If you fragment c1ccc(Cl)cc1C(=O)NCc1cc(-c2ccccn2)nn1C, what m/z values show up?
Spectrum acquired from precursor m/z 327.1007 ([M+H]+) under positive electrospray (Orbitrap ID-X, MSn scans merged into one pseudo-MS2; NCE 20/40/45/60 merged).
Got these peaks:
78.0337	6	C5H4N+
95.0490	7
96.0443	9
103.0541	7
117.0572	6	C8H7N+
128.0494	37
129.0572	26
130.0650	54
138.9944	8	C7H4ClO+
160.0868	16	C9H10N3+
172.0869	89	C10H10N3+
327.1003	100	C17H16ClN4O+
